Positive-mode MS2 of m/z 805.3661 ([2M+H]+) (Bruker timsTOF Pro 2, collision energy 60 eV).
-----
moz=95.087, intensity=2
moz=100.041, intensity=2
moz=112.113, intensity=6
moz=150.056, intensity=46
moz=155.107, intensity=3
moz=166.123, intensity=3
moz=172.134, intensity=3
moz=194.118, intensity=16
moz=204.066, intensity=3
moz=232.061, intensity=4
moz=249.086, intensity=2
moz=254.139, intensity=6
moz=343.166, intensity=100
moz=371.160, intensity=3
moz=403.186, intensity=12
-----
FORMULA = C21H26N2O6
PRECURSOR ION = C42H53N4O12+
FRAGMENTS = 403.186 C21H27N2O6+; 343.166 C19H23N2O4+; 254.139 C13H20NO4+; 232.061 C12H10NO4+; 194.118 C11H16NO2+; 150.056 C8H8NO2+; 112.113 C7H14N+
GROUPS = ester, amide, lactam, methoxy, benzene ring
SMILES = COC(=O)C1(NC(=O)C2CC(=O)N(c3ccc4c(c3)OCO4)C2)CCC(C)CC1
